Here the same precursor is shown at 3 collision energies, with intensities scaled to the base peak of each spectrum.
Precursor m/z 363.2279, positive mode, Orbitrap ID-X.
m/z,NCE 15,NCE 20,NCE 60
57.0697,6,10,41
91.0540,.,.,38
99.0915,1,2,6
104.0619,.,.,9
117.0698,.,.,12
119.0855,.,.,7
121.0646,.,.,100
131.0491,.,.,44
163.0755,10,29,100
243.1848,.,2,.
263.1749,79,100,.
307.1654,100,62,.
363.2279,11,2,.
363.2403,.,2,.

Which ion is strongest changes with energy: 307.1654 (C16H23N2O4+) at the low end, 121.0646 (C8H9O+) at the high end.
Q: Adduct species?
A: [M+H]+
Q: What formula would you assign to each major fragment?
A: 307.1654 C16H23N2O4+; 263.1749 C15H23N2O2+; 163.0755 C10H11O2+; 131.0491 C9H7O+; 121.0646 C8H9O+; 117.0698 C9H9+; 91.0540 C7H7+; 57.0697 C4H9+
Q: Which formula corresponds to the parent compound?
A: C20H30N2O4
Q: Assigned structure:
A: COC(=O)Cc1ccc(CN2CCN(C(=O)OC(C)(C)C)C(C)C2)cc1
